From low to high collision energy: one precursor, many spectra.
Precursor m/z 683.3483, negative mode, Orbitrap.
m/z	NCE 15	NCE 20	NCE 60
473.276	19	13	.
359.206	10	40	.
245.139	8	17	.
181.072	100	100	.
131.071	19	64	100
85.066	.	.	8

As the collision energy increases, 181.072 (C6H13O6-) gives way to 131.071 (C6H11O3-) as the dominant ion.
ADDUCT	[M+HCOO]-
FRAGMENTS	473.276 C24H41O9-, 359.206 C18H31O7-, 245.139 C12H21O5-, 181.072 C6H13O6-, 131.071 C6H11O3-
FORMULA	C30H54O14
SMILES	CCC(C)C(O)C(=O)OC(C(=O)OC(C(=O)OC(C(=O)OCC(O)C(O)C(O)C(O)CO)C(C)CC)C(C)CC)C(C)CC
